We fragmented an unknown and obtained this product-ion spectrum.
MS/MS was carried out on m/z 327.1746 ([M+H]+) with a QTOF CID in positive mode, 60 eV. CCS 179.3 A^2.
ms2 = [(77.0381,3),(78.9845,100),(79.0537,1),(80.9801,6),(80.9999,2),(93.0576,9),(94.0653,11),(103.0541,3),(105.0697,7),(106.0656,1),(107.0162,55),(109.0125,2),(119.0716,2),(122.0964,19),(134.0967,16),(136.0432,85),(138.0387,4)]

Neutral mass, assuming [M+H]+: 327.1746 - 1.0073 = 326.1673 Da.
Neutral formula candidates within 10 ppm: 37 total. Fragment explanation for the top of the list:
C16H26N2O3S +2.8 ppm, 99%
C12H25F2N4O2P -3.1 ppm, 86%
C10H27N6O2PS +6.0 ppm, 87%
C9H23FN8O2S +7.5 ppm, 91%
Since C16H26N2O3S explains more fragment intensity than any rival, it was chosen (+2.8 ppm, RDBE 5).
Formulas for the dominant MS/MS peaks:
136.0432 C4H10NO2S+, loss of C12H17NO
134.0967 C9H12N+, loss of C7H15NO3S
122.0964 C8H12N+, loss of C8H15NO3S
107.0162 C3H7O2S+, loss of C13H20N2O
105.0697 C8H9+, loss of C8H18N2O3S
94.0653 C6H8N+, loss of C10H19NO3S
93.0576 C6H7N+, loss of C10H20NO3S
78.9845 CH3O2S+, loss of C15H24N2O
77.0381 C6H5+, loss of C10H22N2O3S; phenyl
For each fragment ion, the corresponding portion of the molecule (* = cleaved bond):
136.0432 *CN(*)CCS(C)(=O)=O
122.0964 *Nc1cccc(CC)c1
107.0162 *CCS(C)(=O)=O
105.0697 *c1cccc(CC)c1
Which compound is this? N-(3-ethylphenyl)-2-[(2-methanesulfonylethyl)(propan-2-yl)amino]acetamide, C16H26N2O3S, SMILES CCc1cccc(NC(=O)CN(CCS(C)(=O)=O)C(C)C)c1.
